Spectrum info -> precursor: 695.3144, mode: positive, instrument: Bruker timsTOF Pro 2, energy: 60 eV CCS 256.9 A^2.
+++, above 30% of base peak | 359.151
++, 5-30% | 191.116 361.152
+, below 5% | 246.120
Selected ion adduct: [2M+Na]+
What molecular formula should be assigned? C16H24N4O2S
Total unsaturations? 7
Propose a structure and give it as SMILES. CC(CNC(=O)N1CCCN(C(=O)C2CC2)CC1)c1nccs1
Which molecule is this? 4-cyclopropanecarbonyl-N-[2-(1,3-thiazol-2-yl)propyl]-1,4-diazepane-1-carboxamide
